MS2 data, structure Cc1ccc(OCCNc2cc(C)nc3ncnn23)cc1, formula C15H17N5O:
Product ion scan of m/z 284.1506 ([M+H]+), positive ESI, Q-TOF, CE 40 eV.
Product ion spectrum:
strong (>30%): 122.059 149.070
medium (5-30%): 91.054 [C7H7+] 108.043 109.051 176.093 [C8H10N5+]
weak (<5%): 107.086 [C8H11+] 135.081 [C9H11O+]
Collision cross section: 168.1
